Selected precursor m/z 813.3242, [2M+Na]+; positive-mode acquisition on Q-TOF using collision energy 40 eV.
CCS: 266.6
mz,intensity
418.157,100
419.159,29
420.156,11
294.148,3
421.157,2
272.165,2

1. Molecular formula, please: C22H25N3O2S
2. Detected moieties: amide; benzene ring; pyrrolidine; thiophene
3. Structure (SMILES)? CCC(c1ccccc1)C1CCCN1C(=O)CCc1nc(-c2cccs2)no1
